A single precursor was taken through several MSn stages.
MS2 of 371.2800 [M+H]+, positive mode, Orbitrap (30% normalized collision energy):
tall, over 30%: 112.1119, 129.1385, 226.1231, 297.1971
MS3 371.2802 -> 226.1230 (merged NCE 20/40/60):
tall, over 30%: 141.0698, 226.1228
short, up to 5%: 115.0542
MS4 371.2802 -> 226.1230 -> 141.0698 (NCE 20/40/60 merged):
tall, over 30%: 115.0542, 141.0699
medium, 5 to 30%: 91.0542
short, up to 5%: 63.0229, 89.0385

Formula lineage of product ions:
C22H35N4O+ -(C7H19N3)-> C15H16NO+ -(C4H7NO)-> C11H9+
FORMULA	C22H34N4O
SMILES	NCCCNCCCCNCCCNC(=O)Cc1cccc2ccccc12
NAME	Naspm
